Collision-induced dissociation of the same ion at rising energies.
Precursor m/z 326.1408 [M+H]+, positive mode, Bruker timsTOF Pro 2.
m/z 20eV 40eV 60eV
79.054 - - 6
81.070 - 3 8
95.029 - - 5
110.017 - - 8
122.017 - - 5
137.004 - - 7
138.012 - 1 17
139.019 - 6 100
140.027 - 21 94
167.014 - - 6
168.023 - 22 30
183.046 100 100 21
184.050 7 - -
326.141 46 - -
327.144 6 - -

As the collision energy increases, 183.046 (C9H8FO3+) gives way to 139.019 (C7H4FO2+) as the dominant ion.
Question: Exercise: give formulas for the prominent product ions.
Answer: 183.046 C9H8FO3+; 140.027 C7H5FO2+; 139.019 C7H4FO2+; 138.012 C7H3FO2+
Question: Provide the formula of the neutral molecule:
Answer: C16H20FNO5
Question: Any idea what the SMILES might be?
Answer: COc1ccc(F)c(C(=O)NC2CCC(C(=O)O)CC2)c1OC
